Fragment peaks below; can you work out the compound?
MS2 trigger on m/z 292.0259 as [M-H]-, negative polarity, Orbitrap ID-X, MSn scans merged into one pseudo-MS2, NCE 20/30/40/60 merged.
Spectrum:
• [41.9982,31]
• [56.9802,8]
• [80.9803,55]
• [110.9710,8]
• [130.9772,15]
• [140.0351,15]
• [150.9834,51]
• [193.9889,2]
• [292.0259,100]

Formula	C11H10F3NO3S
Smiles	O=C(NCC1(C(=O)O)CC1)c1cscc1C(F)(F)F
